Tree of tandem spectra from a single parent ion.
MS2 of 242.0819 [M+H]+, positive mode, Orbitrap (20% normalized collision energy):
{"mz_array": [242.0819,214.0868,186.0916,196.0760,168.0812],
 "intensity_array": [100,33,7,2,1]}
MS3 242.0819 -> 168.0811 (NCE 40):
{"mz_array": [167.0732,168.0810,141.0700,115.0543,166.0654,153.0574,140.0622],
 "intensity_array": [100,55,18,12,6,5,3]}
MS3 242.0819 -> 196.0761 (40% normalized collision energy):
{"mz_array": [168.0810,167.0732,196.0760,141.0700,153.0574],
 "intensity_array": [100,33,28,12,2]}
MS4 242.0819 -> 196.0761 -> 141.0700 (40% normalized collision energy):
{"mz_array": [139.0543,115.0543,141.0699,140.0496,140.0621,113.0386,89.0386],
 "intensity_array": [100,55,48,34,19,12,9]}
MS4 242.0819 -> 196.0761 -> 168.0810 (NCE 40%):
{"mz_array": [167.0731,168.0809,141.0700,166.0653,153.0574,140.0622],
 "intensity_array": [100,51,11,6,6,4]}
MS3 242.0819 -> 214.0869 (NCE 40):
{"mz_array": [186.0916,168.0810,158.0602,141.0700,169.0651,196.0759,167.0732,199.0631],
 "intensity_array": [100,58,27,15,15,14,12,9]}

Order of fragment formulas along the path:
C14H12NO3+ -(C2H2O3)-> C12H10N+
C14H12NO3+ -(CH2O2)-> C13H10NO+ -(C2HNO)-> C11H9+
C14H12NO3+ -(CH2O2)-> C13H10NO+ -(CO)-> C12H10N+
C14H12NO3+ -(CO)-> C13H12NO2+
1. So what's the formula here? C14H11NO3
2. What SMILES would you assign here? CC1(C)C(=O)NC2=C1C(=O)C(=O)c1ccccc12
